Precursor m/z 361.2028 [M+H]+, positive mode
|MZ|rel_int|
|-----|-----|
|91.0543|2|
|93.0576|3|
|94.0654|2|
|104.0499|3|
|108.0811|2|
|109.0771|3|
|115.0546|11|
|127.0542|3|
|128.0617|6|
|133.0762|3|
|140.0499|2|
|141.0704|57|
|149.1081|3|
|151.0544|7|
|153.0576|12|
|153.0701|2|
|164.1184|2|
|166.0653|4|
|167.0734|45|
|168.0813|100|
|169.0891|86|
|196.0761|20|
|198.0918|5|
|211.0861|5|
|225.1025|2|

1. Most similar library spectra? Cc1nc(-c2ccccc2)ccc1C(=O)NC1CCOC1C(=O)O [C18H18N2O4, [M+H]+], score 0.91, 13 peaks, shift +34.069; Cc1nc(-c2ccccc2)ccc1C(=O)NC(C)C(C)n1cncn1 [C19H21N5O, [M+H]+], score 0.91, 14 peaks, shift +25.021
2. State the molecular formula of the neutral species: C22H24N4O
3. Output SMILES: Cc1nc(-c2ccccc2)ccc1C(=O)N1CCCC1c1c(C)n[nH]c1C
4. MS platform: Bruker timsTOF Pro 2
5. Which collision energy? 60 eV
6. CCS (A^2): 185.9
